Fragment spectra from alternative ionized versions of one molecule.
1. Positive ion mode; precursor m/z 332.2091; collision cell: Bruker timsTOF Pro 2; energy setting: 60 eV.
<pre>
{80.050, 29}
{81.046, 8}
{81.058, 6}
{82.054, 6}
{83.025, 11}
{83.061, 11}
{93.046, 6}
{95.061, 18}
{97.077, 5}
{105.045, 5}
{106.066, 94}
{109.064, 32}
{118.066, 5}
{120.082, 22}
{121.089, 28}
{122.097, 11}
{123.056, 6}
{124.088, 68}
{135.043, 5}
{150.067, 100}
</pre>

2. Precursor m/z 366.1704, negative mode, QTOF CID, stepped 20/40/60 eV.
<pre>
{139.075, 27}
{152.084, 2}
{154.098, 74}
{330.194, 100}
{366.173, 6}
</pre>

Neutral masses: 331.2018 from 332.2091 as [M+H]+, 331.2010 from 366.1704 as [M+Cl]-.
FORMULA: C17H25N5O2
FRAGMENTS: from the [M+Cl]- precursor, 330.194 C17H24N5O2-, 154.098 C7H12N3O-
SMILES: COCCc1cc(NC(=O)NCC(C)(C)c2ccncc2)n(C)n1
NAME: 3-[3-(2-methoxyethyl)-1-methyl-1H-pyrazol-5-yl]-1-[2-methyl-2-(pyridin-4-yl)propyl]urea
